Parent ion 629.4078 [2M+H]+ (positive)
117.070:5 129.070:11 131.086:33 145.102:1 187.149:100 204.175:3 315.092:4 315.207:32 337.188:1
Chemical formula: C19H26N2O2. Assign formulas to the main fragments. 315.207 C19H27N2O2+, 187.149 C14H19+, 131.086 C10H11+, 129.070 C10H9+, 117.070 C9H9+. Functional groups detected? amide; lactam; benzene ring. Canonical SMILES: CC(C)Cc1ccc(C(NC(=O)C2CCC(=O)N2)C2CC2)cc1. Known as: N-{cyclopropyl[4-(2-methylpropyl)phenyl]methyl}-5-oxopyrrolidine-2-carboxamide. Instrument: Bruker timsTOF Pro 2. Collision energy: stepped 20/40/60 eV. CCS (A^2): 256.9.
